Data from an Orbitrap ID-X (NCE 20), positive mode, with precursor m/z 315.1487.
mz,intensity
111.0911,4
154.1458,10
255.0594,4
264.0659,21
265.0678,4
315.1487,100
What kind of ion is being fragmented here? [M+H-H2O]+
Uncharged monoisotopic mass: 332.1518
Composition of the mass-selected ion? C13H23N4O3S+
Major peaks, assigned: 154.1458 C9H18N2+; 111.0911 C6H11N2+
Q: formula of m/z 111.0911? C6H11N2+
Product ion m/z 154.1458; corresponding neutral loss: C4H5N2O3S
Molecular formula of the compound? C13H24N4O4S
Enter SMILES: Cc1onc(N)c1S(=O)(=O)N1CCN(CC(C)(C)O)C(C)C1
